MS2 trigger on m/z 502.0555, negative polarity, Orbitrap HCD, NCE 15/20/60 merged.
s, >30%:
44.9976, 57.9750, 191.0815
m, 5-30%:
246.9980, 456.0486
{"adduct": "[M+HCOO]-", "candidate_formulas": "C15H22Cl2FN5O2S2 (-0.7 ppm), C18H17F2N3O5S2 (-1.0 ppm), C13H13Cl2F4N9O (+3.7 ppm); 173 CHNOPSFCl formulas within 5 ppm", "formula": "C18H17F2N3O5S2", "precursor_ion": "C19H18F2N3O7S2-", "fragments": "456.0486 C18H16F2N3O5S2-", "neutral_losses": "CH2O2 (formic acid from the adduct) to 456.0486", "smiles": "COc1ccc(CN(c2ncns2)S(=O)(=O)c2cc(F)c(CO)cc2F)c(OC)c1"}
